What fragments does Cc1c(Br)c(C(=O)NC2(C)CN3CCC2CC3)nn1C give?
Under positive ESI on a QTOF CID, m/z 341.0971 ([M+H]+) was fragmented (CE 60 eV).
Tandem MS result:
TALL (above 30% of base peak):
96.081 [C6H10N+],200.966 [C6H6BrN2O+]
MEDIUM (5-30%):
79.055 [C6H7+],82.066 [C5H8N+],120.056 [C6H6N3+],124.113 [C8H14N+],199.982 [C6H7BrN3+]
CCS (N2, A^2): 177.4
